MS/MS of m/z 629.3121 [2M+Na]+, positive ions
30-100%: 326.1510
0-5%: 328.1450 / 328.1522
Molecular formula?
C13H25N3O3S
Note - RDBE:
3
Instrument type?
Bruker timsTOF Pro 2
Collision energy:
60 eV
CCS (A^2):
239.0
